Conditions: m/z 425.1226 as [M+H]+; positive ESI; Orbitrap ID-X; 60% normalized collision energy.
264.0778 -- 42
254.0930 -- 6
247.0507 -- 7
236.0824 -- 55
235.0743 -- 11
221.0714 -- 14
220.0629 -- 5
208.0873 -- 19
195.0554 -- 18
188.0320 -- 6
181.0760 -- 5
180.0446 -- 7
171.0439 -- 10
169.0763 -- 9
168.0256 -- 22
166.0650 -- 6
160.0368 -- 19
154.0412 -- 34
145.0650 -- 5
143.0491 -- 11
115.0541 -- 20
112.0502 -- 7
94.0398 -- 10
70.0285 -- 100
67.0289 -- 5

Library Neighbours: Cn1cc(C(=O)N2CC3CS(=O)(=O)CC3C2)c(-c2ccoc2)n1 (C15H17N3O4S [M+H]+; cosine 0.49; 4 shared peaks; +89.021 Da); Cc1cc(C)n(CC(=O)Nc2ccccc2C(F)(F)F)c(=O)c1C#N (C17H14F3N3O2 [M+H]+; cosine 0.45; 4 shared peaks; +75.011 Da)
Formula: C22H15F3N4O2
Fragments: 264.0778 C15H10N3O2+; 168.0256 C8H4F2NO+; 115.0541 C9H7+
Rdbe: 16
Smiles: Nc1nccc(Oc2ccc3c(C(=O)Nc4cccc(C(F)(F)F)c4)cccc3c2)n1
